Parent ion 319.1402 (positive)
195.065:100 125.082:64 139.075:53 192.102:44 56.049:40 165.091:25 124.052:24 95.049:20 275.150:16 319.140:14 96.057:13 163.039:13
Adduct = [M+H]+
Candidate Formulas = C15H18N4O4 (+0.4 ppm), C11H23FO9 (+1.0 ppm), C12H25ClF2N2OS (-4.7 ppm); 25 CHNOPSFCl formulas within 5 ppm
Formula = C15H18N4O4
Fragments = 275.150 C14H19N4O2+; 195.065 C10H11O4+; 192.102 C11H14NO2+; 139.075 C8H11O2+; 125.082 C5H9N4+; 124.052 C7H8O2+; 95.049 C6H7O+; 56.049 C3H6N+
Neutral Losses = CO2 (carbon dioxide) to 275.150
Smiles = COc1cc(OC)cc(C(C(=O)O)N2CCn3ncnc3C2)c1
Instrument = Orbitrap ID-X, MSn scans merged into one pseudo-MS2
Collision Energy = NCE 20/30/40/60 merged
